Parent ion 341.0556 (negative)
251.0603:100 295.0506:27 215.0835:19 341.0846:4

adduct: [M+HCOO]-
candidate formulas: C11H12N4O4S (-1.8 ppm), C9H6F2N8O2 (-2.6 ppm), C13H13ClN2O4 (+3.4 ppm), C10H15F2N2O2PS (+4.7 ppm); 30 CHNOPSFCl formulas within 5 ppm
formula: C13H13ClN2O4
precursor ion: C14H14ClN2O6-
fragments: 295.0506 C13H12ClN2O4-; 251.0603 C12H12ClN2O2-; 215.0835 C12H11N2O2-
rdbe: 8
groups: carboxylic acid; amide; benzene ring; aryl chloride
smiles: O=C(CNC(=O)C1CC1)Nc1ccc(Cl)c(C(=O)O)c1
instrument: Orbitrap ID-X
collision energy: NCE 20%
